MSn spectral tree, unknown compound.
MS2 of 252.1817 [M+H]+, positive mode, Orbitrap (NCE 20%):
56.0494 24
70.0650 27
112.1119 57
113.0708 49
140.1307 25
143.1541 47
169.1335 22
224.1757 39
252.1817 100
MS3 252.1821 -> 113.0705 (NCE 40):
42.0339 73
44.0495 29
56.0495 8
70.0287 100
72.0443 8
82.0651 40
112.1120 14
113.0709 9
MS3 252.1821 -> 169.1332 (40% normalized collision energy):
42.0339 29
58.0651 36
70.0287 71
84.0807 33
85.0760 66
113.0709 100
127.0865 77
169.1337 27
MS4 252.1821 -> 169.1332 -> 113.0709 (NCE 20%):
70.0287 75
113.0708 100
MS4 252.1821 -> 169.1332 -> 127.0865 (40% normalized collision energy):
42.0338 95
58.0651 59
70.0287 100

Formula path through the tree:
C12H22N5O+ -(C7H13N3)-> C5H9N2O+
C12H22N5O+ -(C3H5N3)-> C9H17N2O+ -(C4H8)-> C5H9N2O+
C12H22N5O+ -(C3H5N3)-> C9H17N2O+ -(C3H6)-> C6H11N2O+
- Which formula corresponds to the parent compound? C12H21N5O
- Structural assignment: N1(C(=O)c2cnnn2C)CCN(C)CC1C(C)C
